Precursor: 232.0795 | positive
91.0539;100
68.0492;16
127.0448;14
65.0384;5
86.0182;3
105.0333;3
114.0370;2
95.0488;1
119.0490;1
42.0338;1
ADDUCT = [M]+
FORMULA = C13H14NOS+
DIAGNOSTIC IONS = 105.0333 = benzoyl
CLASS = Organooxygen compounds / Carbonyl compounds
GROUPS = ketone, benzene ring, thiazole
SMILES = Cc1sc[n+](CC(=O)c2ccccc2)c1C
NAME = Alagebrium
INSTRUMENT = Orbitrap ID-X
COLLISION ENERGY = NCE 60%
